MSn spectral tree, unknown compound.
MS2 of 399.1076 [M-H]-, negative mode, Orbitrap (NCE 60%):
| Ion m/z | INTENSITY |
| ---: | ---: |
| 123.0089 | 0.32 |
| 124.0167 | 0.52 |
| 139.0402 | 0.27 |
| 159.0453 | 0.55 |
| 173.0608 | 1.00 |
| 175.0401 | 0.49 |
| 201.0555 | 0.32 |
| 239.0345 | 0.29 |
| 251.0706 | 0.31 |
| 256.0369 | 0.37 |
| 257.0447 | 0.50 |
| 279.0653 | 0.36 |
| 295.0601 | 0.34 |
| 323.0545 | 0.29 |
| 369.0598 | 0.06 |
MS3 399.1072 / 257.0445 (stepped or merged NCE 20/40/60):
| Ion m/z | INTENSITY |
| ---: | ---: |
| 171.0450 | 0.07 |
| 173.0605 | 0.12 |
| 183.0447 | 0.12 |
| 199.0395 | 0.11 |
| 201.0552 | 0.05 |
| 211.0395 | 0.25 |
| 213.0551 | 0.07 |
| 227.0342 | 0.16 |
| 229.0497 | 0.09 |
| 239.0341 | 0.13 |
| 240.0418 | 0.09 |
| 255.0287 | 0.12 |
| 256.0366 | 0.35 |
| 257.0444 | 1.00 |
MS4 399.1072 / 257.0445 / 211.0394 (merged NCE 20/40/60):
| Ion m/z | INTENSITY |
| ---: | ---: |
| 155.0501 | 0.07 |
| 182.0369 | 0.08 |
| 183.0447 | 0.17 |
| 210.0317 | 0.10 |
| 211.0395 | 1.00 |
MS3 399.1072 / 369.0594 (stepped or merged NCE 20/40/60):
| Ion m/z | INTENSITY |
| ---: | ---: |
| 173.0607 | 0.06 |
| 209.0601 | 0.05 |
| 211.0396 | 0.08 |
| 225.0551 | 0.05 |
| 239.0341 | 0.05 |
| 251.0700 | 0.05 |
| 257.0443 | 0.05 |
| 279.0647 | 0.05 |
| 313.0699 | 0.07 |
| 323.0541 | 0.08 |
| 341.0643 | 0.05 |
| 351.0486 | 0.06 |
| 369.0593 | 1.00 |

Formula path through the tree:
C21H19O8-, minus C7H10O3 gives C14H9O5-, minus CH2O2 gives C13H7O3-
C21H19O8-, minus C2H6 gives C19H13O8-
Formula: C21H20O8
Class: Lignan lactones
Smiles: COc1cc(C2c3cc4c(c(O)c3CC3COC(=O)C32)OCO4)cc(OC)c1O
Name: 4-hydroxy-9-(4-hydroxy-3,5-dimethoxy-phenyl)-5a,6,8a,9-tetrahydro-5H-isobenzofuro[6,5-f][1,3]benzodioxol-8-one
Main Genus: Podophyllum
